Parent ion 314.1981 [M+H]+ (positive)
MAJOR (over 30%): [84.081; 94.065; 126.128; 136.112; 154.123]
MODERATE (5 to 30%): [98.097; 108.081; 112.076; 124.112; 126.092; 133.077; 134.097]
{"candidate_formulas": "C17H23N5O (+1.8 ppm), C11H25F2N5O3 (-5.5 ppm), C11H28ClN5O3 (+8.8 ppm); 17 CHNOPSFCl formulas within 10 ppm", "formula": "C17H23N5O", "fragments": "154.123 C9H16NO+; 136.112 C9H14N+; 133.077 C8H9N2+; 126.128 C8H16N+; 124.112 C8H14N+; 98.097 C6H12N+; 94.065 C6H8N+; 84.081 C5H10N+", "rdbe": "9", "smiles": "CCCN1CCC(C(=O)Nc2ccccc2-n2ccnn2)CC1", "instrument": "Bruker timsTOF Pro 2", "collision_energy": "40 eV", "ccs": "173.3"}
